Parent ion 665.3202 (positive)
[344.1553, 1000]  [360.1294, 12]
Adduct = [2M+Na]+
Formula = C17H21F2N3O
Instrument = Bruker timsTOF Pro 2
Collision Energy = stepped 20/40/60 eV
Ccs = 244.9
